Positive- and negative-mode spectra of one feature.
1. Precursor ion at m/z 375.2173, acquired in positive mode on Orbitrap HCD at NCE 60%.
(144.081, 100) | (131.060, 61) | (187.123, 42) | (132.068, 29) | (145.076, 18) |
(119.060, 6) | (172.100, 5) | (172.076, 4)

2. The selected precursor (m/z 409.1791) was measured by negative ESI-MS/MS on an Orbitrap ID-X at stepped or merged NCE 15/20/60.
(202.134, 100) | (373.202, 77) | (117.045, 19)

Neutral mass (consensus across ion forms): 374.2100 from 375.2173 as [M+H]+, 374.2097 from 409.1791 as [M+Cl]-
{"formula": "C23H26N4O", "fragments": "from the [M+H]+ precursor, 187.123 C12H15N2+, 145.076 C9H9N2+, 144.081 C10H10N+, 132.068 C8H8N2+, 131.060 C8H7N2+", "class": "Organoheterocyclic compounds / Indoles and derivatives", "smiles": "CC(C)CC(NC(=O)Cc1cn(C)c2ccccc12)c1nc2ccccc2[nH]1"}
